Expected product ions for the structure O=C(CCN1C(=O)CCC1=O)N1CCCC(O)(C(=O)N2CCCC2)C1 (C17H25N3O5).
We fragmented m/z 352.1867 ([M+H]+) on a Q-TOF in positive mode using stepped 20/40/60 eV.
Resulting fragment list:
pic 72.0811 / 16 = C4H10N+, pic 84.0447 / 2 = C4H6NO+, pic 98.0602 / 33 = C5H8NO+, pic 100.0759 / 9 = C5H10NO+, pic 110.0604 / 20 = C6H8NO+, pic 112.0394 / 5 = C5H6NO2+, pic 126.0551 / 11 = C6H8NO2+, pic 154.0501 / 41 = C7H8NO3+, pic 181.1339 / 29 = C10H17N2O+, pic 199.1446 / 53 = C10H19N2O2+
pic 253.1181 / 3 = C12H17N2O4+, pic 263.1030 / 3 = C13H15N2O4+, pic 334.1760 / 6 = C17H24N3O4+, pic 352.1874 / 100 = C17H26N3O5+
